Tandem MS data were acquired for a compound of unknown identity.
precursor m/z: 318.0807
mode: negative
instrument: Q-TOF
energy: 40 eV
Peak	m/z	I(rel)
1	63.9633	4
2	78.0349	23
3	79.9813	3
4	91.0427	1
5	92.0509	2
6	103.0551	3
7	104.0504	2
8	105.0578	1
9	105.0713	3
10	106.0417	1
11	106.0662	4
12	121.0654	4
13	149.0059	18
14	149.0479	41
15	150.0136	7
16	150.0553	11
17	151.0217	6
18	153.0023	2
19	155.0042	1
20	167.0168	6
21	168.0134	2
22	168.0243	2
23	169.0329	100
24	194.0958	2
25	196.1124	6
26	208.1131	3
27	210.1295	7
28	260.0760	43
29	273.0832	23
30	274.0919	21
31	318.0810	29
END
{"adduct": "[M-H]-", "neutral_mass": "319.0878", "precursor_ion": "C16H16NO4S-", "fragments": "260.0760 C14H14NO2S-, 169.0329 C8H9O2S-, 149.0479 C8H7NO2-", "formula": "C16H17NO4S", "groups": "carboxylic acid; aniline nitrogen; sulfonamide; benzene ring", "smiles": "N(c1ccc(CC(=O)O)cc1)S(=O)(=O)c1ccccc1CC"}
